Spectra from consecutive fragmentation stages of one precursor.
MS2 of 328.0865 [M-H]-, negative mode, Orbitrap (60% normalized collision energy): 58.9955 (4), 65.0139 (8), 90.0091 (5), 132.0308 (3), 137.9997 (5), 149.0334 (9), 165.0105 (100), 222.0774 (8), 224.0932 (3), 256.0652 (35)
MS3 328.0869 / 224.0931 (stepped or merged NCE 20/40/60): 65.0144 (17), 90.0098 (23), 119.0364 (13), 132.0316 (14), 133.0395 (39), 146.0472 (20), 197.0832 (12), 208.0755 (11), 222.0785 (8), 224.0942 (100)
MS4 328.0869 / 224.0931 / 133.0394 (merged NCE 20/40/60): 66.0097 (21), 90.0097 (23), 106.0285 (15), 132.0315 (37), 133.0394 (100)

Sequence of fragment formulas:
C15H14N5O2S-, minus C3H4O2S gives C12H10N5-, minus C7H7 gives C5H3N5-
Molecular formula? C15H15N5O2S. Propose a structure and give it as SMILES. CC(Sc1nc2c(N)ncnc2n1Cc1ccccc1)C(=O)O.
